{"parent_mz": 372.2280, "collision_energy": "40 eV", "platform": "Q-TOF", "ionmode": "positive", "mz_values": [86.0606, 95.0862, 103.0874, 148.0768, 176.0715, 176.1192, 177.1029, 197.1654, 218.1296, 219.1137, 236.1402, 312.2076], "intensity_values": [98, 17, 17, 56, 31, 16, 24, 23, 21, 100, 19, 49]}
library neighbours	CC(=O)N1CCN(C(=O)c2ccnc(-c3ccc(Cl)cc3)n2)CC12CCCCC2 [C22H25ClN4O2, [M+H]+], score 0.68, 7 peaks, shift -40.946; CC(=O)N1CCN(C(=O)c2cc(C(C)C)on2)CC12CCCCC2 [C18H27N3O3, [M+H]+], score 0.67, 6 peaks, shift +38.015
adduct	[M+H]+
formula	C21H29N3O3
smiles	CC(=O)Nc1cccc(CC(=O)N2CCN(C(C)=O)C3(CCCCC3)C2)c1
